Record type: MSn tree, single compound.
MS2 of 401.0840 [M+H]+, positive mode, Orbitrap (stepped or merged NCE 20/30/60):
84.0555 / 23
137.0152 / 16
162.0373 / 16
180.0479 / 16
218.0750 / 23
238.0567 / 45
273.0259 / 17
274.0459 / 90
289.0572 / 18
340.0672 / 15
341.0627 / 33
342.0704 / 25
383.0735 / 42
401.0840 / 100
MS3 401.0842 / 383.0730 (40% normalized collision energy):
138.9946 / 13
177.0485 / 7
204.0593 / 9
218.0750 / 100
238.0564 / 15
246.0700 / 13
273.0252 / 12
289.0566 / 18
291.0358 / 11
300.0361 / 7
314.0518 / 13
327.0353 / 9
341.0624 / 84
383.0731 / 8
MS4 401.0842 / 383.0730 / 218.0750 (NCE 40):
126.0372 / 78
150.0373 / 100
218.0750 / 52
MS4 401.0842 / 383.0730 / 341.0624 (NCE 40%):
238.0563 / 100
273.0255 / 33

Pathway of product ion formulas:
C19H18ClN4O2S+, minus H2O gives C19H16ClN4OS+, minus C8H4ClNO gives C11H12N3S+
C19H18ClN4O2S+, minus H2O gives C19H16ClN4OS+, minus C2H2O gives C17H14ClN4S+
Question: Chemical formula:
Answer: C19H17ClN4O2S
Question: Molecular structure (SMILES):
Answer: Cc1sc2c(c1C)C(c1ccc(Cl)cc1)=NC(CC(=O)O)c1nnc(C)n1-2
